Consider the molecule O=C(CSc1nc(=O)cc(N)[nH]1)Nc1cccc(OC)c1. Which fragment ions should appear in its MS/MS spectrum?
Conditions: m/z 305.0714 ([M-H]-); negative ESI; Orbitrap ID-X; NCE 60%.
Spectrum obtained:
faint [0-5%]: [41.9980, 108.0196, 141.0106, 156.0229]
moderate [5-30%]: [57.9751, 110.0353, 132.0322, 142.0073, 215.0567, 231.0878]
intense [30-100%]: [65.9979, 147.0556]
